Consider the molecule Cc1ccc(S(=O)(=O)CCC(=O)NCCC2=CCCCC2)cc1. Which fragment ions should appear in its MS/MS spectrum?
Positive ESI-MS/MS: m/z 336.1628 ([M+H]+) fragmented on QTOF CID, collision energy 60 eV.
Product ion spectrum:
m/z 65.038 relInt 44 | m/z 67.054 relInt 289 | m/z 77.039 relInt 195 | m/z 79.053 relInt 31 | m/z 81.070 relInt 52 | m/z 91.054 relInt 272 | m/z 95.049 relInt 43 | m/z 109.101 relInt 67 | m/z 111.027 relInt 343 | m/z 139.022 relInt 999
Collision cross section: 180.8
